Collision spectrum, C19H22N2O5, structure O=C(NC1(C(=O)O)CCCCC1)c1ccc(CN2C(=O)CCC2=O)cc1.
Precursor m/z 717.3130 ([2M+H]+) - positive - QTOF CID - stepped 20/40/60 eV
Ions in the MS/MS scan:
98.097, 24 "C6H12N+"; 216.066, 95 "C12H10NO3+"; 313.155, 28 "C18H21N2O3+"; 359.162, 100 "C19H23N2O5+"
